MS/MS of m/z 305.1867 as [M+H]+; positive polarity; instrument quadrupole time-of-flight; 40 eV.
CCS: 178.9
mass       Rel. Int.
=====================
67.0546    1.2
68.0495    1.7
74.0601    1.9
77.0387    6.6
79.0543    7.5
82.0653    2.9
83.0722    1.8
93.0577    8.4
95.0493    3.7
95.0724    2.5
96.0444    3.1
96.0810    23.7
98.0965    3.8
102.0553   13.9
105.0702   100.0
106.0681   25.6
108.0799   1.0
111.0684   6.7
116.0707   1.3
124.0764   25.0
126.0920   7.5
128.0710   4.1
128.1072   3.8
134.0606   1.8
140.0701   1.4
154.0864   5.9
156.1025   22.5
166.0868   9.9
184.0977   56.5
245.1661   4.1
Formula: C17H24N2O3
Smiles: C(C(=O)OC)N1CCC(C(=O)NCc2ccc(C)cc2)CC1
